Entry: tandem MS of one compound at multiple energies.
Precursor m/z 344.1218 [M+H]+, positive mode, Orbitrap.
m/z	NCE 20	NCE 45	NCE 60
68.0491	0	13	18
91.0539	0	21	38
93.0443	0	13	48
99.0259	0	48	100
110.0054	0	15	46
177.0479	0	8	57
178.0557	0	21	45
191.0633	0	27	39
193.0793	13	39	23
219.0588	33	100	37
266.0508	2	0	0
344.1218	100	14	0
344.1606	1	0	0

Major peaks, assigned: 219.0588 C11H11N2OS+; 193.0793 C10H13N2S+; 191.0633 C10H11N2S+; 178.0557 C9H10N2S+; 177.0479 C9H9N2S+; 91.0539 C7H7+; 68.0491 C4H6N+
Molecular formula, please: C18H18FN3OS
Molecular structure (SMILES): Cc1ccc(NC(=O)c2sc(-n3cccc3)nc2C(C)C)cc1F
Best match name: N-(3-FLUORO-4-METHYLPHENYL)-4-(PROPAN-2-YL)-2-(1H-PYRROL-1-YL)-1,3-THIAZOLE-5-CARBOXAMIDE
